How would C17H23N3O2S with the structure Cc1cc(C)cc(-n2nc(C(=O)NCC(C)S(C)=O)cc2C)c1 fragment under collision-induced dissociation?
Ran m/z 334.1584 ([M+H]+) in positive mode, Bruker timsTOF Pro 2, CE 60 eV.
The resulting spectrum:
strong (>30%): 155.0608 169.0762 [C11H9N2+] 170.0838 [C11H10N2+] 213.1027 [C13H13N2O+]
medium (5-30%): 91.0546 [C7H7+] 105.0704 [C8H9+] 115.0546 117.0702 142.0670 143.0728 144.0808 158.0967 183.0922 [C12H11N2+] 198.0790 [C12H10N2O+] 212.1188 [C13H14N3+] 213.1391
